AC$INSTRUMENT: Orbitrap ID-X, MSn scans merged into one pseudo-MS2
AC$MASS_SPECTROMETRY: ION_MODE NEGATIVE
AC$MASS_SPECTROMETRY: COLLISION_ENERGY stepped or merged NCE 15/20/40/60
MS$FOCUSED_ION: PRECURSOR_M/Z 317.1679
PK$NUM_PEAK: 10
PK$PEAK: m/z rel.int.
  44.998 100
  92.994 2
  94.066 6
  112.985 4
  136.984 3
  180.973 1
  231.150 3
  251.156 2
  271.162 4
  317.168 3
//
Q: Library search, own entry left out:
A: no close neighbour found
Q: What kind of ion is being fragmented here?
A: [M+HCOO]-
Q: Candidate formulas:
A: C14H22F2N2O (-1.2 ppm), C17H21FN2 (+3.0 ppm), C16H26ClF (-3.7 ppm), C7H19F3N8 (+4.5 ppm), C9H20N8O2 (-4.5 ppm)
Q: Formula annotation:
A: C14H22F2N2O
Q: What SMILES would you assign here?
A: C1CCC2(C(=O)NCC3(C)CC(F)(F)C3)CCNC12
